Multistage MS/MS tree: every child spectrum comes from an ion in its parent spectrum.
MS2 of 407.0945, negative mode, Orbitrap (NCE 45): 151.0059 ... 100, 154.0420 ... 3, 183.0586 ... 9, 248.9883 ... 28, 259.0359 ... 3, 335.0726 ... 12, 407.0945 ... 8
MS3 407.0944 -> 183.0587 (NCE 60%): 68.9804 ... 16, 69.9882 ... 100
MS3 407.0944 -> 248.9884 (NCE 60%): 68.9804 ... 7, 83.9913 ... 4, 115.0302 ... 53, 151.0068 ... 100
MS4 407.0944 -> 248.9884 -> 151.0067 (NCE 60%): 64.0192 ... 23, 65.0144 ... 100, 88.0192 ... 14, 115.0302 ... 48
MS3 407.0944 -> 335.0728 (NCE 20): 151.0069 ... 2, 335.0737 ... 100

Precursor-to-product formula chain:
C18H20ClN4O3S- -(C7H14N2O2)-> C11H6ClN2OS-
C18H20ClN4O3S- -(C3H4O2)-> C15H16ClN4OS-
1. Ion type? [M-H]-
2. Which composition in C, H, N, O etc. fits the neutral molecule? C18H21ClN4O3S
3. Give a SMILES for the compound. CCOC(=O)N1CCN(C(=O)Cc2csc(Nc3cccc(Cl)c3)n2)CC1
